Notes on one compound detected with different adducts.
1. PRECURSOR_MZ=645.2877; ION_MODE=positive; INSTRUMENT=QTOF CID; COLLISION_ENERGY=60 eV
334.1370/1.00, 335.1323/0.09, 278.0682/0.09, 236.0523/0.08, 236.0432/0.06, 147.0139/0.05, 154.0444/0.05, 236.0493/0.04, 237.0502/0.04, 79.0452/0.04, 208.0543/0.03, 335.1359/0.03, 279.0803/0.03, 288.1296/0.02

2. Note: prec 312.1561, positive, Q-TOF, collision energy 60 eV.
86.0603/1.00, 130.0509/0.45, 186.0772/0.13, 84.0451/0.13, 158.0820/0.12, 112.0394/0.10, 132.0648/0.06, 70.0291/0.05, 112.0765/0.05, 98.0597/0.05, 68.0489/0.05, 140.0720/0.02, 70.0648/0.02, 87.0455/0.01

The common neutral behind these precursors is 311.1492 from 645.2877 as [2M+Na]+, 311.1488 from 312.1561 as [M+H]+.
What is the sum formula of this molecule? C14H21N3O5
Assign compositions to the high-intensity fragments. from the [2M+Na]+ precursor, 334.1370 C14H21N3NaO5+, 237.0502 C10H9N2O5+
Structure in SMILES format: C1C(C(=O)O)OCCN1C(=O)CCc1nc(C(C)(C)C)no1
